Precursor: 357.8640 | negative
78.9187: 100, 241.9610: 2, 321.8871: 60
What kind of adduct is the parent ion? [M+Cl]-. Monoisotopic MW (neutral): 322.8945. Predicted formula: C12H7Br2N. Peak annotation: 321.8871 C12H6Br2N-; 78.9187 Br-. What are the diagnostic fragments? 78.9187 = bromide. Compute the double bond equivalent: 9. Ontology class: Benzenoids > Benzene and substituted derivatives. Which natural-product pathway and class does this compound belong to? Alkaloids > Tryptophan alkaloids > Carboline alkaloids. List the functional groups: benzene ring, indole, aryl bromide. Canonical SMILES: Brc1ccc2[nH]c3ccc(Br)cc3c2c1. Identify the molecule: 3,6-Dibromocarbazole. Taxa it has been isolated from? Kyrtuthrix maculans. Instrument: Orbitrap ID-X, MSn scans merged into one pseudo-MS2. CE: merged NCE 15/20/40/60.
